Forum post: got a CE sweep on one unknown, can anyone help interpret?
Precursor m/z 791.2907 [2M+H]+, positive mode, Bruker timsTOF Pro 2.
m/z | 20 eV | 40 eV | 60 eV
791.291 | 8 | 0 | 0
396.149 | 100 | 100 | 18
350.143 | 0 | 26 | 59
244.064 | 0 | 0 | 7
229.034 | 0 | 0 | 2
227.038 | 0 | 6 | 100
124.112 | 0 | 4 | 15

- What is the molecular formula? C19H25NO6S
- Best-matching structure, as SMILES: COCCS(=O)(=O)c1ccc(C(=O)N2C(C(=O)O)CC3CCCCC32)cc1
